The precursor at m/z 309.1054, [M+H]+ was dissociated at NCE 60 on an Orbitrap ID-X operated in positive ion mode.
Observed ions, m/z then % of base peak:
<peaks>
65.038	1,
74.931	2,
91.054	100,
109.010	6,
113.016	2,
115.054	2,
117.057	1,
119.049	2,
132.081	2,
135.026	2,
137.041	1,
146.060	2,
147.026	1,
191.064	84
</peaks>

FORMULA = C18H16N2OS
SMILES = O=C(Cc1ccccc1)Nc1ncc(Cc2ccccc2)s1
NAME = N-(5-benzyl-1,3-thiazol-2-yl)-2-phenylacetamide
